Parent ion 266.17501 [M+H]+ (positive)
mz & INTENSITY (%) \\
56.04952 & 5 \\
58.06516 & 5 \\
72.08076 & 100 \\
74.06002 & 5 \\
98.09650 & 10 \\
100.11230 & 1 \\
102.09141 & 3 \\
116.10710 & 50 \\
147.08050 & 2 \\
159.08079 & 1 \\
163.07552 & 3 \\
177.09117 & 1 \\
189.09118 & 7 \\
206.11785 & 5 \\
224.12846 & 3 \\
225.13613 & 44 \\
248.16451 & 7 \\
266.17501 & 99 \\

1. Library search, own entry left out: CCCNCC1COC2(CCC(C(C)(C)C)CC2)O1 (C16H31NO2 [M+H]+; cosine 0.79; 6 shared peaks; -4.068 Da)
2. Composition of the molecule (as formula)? C15H23NO3
3. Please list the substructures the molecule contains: alcohol, secondary amine, benzene ring
4. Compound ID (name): oxprenolol
5. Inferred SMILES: C=CCOc1ccccc1OCC(O)CNC(C)C
6. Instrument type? Orbitrap ID-X
7. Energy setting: NCE 20
